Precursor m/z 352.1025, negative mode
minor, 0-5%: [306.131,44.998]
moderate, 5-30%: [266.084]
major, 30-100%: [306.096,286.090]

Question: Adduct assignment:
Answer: [M+HCOO]-
Question: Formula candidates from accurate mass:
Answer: C14H12F3N5 (-0.6 ppm), C9H18N5O5P (-0.8 ppm), C13H19F2NO3S (-3.5 ppm), C10H21Cl2F2N3O (+4.3 ppm), C11H13N7O4 (+4.5 ppm); 19 CHNOPSFCl formulas within 5 ppm
Question: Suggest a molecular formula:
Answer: C14H12F3N5
Question: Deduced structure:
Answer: Cn1ncc2c(NCCc3ccc(F)c(F)c3F)ncnc21
Question: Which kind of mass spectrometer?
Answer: Orbitrap ID-X
Question: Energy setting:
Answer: NCE 15%
